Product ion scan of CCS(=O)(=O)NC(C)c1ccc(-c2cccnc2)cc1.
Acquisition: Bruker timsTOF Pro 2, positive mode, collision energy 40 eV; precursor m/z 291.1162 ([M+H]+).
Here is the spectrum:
154.066[0.03]
155.074[0.23]
170.085[0.03]
182.097[0.09]
183.093[1.00]
197.108[0.13]
199.124[0.05]
291.117[0.04]
